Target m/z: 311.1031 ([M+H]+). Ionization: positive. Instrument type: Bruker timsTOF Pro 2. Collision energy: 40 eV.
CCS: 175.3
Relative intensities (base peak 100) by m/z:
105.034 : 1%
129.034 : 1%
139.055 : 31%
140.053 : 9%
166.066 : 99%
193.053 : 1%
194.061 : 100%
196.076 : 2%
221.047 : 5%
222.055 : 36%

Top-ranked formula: C17H14N2O4
Precursor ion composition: C17H15N2O4+
Structural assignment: C(=O)(CNC(=O)c1ccc2noc(-c3ccccc3)c2c1)OC
